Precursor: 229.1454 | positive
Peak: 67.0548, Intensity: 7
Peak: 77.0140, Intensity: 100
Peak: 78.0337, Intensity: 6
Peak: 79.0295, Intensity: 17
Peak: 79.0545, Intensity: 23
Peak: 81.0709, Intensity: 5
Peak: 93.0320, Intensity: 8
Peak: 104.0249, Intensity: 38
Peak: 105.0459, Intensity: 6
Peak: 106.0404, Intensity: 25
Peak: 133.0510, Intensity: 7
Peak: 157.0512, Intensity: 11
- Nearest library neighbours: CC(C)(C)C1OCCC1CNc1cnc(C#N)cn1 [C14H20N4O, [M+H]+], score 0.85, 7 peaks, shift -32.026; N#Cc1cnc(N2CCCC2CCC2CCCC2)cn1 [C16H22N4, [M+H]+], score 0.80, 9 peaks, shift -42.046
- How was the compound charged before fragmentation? [M+H-H2O]+
- Formula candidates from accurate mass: C10H19FN4O2 (-2.1 ppm), C13H18N4O (+2.5 ppm), C13H26S2 (+4.5 ppm); 7 CHNOPSFCl formulas within 10 ppm
- State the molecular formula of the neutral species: C13H18N4O
- Formula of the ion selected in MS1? C13H17N4+
- Which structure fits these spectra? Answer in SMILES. CC(C)C(O)C1(CNc2cnc(C#N)cn2)CC1
- Instrument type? Bruker timsTOF Pro 2
- Energy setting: 60 eV
- CCS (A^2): 155.0
